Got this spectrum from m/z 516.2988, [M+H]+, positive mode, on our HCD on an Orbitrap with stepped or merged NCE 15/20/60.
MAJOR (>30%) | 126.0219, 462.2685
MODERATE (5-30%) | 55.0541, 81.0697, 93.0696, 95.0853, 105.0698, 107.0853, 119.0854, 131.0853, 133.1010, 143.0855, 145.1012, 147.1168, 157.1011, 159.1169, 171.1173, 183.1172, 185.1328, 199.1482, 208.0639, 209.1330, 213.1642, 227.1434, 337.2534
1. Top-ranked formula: C26H45NO7S
2. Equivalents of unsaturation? 5
3. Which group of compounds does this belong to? Lipids and lipid-like molecules / Steroids and steroid derivatives
4. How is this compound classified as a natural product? Terpenoids; Steroids; Cholane steroids
5. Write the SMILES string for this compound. CC(CCC(=O)NCCS(=O)(=O)O)C1CCC2C3C(O)CC4CC(O)CCC4(C)C3CC(O)C12C
6. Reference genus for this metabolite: Homo
